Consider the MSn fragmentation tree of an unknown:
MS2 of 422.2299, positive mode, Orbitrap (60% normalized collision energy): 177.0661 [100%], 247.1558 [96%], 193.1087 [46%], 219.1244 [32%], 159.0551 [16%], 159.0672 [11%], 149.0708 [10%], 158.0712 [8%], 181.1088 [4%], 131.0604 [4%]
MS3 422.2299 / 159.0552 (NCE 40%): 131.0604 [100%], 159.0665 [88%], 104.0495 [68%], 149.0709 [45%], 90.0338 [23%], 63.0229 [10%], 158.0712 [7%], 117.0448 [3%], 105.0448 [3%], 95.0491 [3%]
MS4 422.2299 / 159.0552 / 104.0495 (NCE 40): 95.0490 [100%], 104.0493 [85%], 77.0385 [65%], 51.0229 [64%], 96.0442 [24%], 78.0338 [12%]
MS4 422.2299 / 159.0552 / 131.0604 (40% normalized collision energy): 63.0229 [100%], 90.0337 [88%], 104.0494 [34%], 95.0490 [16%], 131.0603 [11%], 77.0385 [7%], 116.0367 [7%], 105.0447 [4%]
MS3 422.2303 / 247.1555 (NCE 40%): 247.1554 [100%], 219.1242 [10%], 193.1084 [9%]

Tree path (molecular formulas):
C22H28N7O2+, minus C13H21N5O gives C9H7N2O+, minus C2HNO gives C7H6N+
C22H28N7O2+, minus C13H21N5O gives C9H7N2O+, minus CO gives C8H7N2+
C22H28N7O2+, minus C9H9N3O gives C13H19N4O+
Question: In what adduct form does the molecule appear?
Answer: [M+H]+
Question: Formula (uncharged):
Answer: C22H27N7O2
Question: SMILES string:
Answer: Cc1nc2c(C(=O)NC3CCCN(c4cc(N5CCOCC5)ncn4)C3)cccc2[nH]1
